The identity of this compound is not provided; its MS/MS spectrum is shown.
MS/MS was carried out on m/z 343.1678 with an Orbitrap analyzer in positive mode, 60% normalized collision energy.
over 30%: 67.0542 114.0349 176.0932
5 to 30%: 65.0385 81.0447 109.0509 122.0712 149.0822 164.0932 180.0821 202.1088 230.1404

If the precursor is [M+H]+, then M = 343.1678 - 1.0073 = 342.1605 Da.
Got 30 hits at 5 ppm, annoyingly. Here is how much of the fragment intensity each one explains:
C17H19FN6O +0.3 ppm, 100%
C14H20F2N6O2 -3.1 ppm, 100%
C20H18N6 +3.6 ppm, 84%
While C17H19FN6O and C14H20F2N6O2 explain an equal share of the peaks, the assignment goes to C17H19FN6O (+0.3 ppm, RDBE 11).
Diagnostic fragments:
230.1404 C12H16N5+, loss of C5H4FNO
202.1088 C10H12N5+, loss of C7H8FNO
180.0821 C10H11FNO+, loss of C7H9N5
176.0932 C8H10N5+, loss of C9H10FNO
164.0932 C7H10N5+, loss of C10H10FNO
149.0822 C7H9N4+, loss of C10H11FN2O
114.0349 C5H5FNO+, loss of C12H15N5
67.0542 C5H7+, loss of C12H13FN6O
65.0385 C5H5+, loss of C12H15FN6O
Our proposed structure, Cc1nc2ncnn2c(N2CCC(COc3ccc(F)cn3)C2)c1C, matches the formula C17H19FN6O.
